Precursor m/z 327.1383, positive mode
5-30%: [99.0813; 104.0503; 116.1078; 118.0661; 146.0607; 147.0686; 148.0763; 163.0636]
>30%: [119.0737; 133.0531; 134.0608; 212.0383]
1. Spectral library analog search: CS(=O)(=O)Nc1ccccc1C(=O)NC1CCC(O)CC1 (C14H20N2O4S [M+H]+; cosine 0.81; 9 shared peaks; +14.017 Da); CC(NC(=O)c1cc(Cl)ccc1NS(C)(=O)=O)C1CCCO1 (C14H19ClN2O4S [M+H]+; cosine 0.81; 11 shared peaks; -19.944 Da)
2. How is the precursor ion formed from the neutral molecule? [M+H]+
3. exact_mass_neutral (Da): 326.1300
4. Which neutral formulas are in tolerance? C15H28ClFS2 (+1.6 ppm), C11H21F2N4O3P (-2.8 ppm), C15H22N2O4S (+3.1 ppm), C16H23FN2S2 (+7.2 ppm), C15H25ClF2OS (+8.4 ppm); 54 CHNOPSFCl formulas within 10 ppm
5. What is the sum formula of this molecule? C15H22N2O4S
6. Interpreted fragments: 212.0383 C9H10NO3S+; 134.0608 C8H8NO+; 133.0531 C8H7NO+
7. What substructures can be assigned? amide; aniline nitrogen; sulfonamide; benzene ring
8. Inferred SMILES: Cc1ccc(NS(C)(=O)=O)c(C(=O)NC(C)C2CCCO2)c1
9. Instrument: Bruker timsTOF Pro 2
10. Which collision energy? 40 eV
11. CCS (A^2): 171.3
